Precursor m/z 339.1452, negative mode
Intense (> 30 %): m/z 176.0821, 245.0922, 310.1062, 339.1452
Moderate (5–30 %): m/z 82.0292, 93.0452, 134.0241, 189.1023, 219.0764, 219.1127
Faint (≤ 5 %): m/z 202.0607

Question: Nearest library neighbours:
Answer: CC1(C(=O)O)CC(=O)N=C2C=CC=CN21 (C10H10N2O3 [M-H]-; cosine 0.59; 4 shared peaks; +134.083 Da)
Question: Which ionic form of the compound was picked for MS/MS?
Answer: [M-H]-
Question: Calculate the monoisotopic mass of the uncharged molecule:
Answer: 340.1535
Question: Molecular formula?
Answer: C18H20N4O3
Question: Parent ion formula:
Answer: C18H19N4O3-
Question: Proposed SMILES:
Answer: CCOc1ccc(NC(=O)N2CCN(c3cccnc3)C(=O)C2)cc1
Question: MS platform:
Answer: Orbitrap ID-X
Question: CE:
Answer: NCE 20
